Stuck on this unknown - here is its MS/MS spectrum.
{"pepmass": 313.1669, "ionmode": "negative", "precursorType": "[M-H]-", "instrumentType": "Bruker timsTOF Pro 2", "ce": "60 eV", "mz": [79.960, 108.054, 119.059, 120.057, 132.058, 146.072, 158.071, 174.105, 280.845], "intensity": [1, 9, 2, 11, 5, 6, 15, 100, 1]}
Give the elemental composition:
C17H22N4O2
Proposed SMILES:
CC(C)c1n[nH]c(C2CN(C(=O)c3ccco3)CC2C2CC2)n1
What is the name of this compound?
5-[(3R,4R)-4-cyclopropyl-1-(furan-2-carbonyl)pyrrolidin-3-yl]-3-(propan-2-yl)-1H-1,2,4-triazole
